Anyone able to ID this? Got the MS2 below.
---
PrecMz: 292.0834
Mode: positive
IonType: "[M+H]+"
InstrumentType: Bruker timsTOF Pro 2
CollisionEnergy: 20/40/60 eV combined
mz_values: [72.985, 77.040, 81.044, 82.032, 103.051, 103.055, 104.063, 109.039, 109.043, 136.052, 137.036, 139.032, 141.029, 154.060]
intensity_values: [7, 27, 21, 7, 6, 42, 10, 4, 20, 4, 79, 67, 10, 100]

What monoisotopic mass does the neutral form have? 291.0775. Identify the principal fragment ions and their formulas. 154.060 C6H8N3O2+; 103.055 C8H7+; 77.040 C6H5+. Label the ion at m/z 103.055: C8H7+. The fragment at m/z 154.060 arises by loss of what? C8H7Cl. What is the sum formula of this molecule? C14H14ClN3O2. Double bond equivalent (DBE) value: 9. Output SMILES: COc1ccc(C(=O)NC(C)c2cccc(Cl)c2)nn1. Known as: N-[1-(3-chlorophenyl)ethyl]-6-methoxypyridazine-3-carboxamide.
